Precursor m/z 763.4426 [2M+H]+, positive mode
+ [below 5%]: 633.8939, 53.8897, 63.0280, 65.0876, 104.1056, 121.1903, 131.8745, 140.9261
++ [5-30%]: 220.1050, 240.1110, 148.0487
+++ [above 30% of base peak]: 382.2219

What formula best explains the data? C21H27N5O2. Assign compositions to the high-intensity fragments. 382.2219 C21H28N5O2+; 148.0487 C7H6N3O+. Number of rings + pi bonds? 11. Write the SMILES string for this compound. n12nc(C(=O)N3CC(N)C(c4ccccc4)C3)cc1COC1(CCNCC1)C2. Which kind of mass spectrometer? Bruker timsTOF Pro 2. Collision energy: stepped 20/40/60 eV. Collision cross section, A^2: 286.8.
